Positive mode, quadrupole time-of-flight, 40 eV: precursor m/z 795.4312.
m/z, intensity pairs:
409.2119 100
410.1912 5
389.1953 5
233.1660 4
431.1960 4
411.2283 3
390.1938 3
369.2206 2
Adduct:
[2M+Na]+
Deduce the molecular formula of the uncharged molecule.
C22H30N2O4
Write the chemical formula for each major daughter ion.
233.1660 C14H21N2O+
Best-matching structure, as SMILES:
CC1CCCN(C(=O)C2CCN(C(=O)CC(C(=O)O)c3ccccc3)CC2)C1
